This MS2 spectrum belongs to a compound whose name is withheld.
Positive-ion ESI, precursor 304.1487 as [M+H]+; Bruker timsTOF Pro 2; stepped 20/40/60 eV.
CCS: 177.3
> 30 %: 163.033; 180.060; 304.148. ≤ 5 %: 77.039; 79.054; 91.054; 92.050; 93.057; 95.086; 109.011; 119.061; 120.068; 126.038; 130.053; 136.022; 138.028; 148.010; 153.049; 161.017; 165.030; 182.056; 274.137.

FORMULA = C16H21N3OS
NAME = 5,6-dimethyl-N-{2-oxaspiro[3.5]nonan-7-yl}thieno[2,3-d]pyrimidin-4-amine
SMILES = Cc1sc2ncnc(NC3CCC4(CC3)COC4)c2c1C
